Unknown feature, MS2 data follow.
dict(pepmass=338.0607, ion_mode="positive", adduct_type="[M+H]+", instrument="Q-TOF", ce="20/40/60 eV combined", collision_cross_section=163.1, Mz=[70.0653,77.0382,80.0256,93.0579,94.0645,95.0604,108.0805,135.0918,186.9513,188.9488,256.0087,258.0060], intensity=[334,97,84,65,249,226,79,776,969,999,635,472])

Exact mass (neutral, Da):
337.0538
Identify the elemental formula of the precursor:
C13H17BrN5O+
Formula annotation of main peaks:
256.0087 C9H11BrN3O+, 186.9513 C5H4BrN2O+, 135.0918 C8H11N2+, 108.0805 C7H10N+, 95.0604 C5H7N2+, 94.0645 C6H8N+, 93.0579 C6H7N+, 70.0653 C4H8N+
Note: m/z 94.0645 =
C6H8N+
Anyone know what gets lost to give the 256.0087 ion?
C4H6N2
Hallmark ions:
70.0653 = pyrrolinium (proline/pyrrolidine immonium)
Which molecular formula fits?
C13H16BrN5O
Unsaturation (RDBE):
8
Functional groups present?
amide, pyrrolidine, pyrazole, aryl bromide
Structure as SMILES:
Cc1n[nH]c(C(=O)N2CCCC2c2cnn(C)c2)c1Br
